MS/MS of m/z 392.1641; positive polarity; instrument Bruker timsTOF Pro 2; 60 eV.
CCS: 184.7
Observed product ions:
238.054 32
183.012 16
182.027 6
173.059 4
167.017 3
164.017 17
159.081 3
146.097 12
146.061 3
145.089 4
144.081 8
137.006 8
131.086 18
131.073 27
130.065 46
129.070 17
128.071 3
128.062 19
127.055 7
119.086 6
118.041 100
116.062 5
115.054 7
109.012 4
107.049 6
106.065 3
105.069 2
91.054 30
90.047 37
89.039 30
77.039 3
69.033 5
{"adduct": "[M+H]+", "formula": "C19H25N3O4S", "groups": "amide, sulfonamide, benzene ring, piperazine", "smiles": "Cc1ccc(S(=O)(=O)NC2CC2)cc1C(=O)N1CCN(C(=O)C2CC2)CC1"}
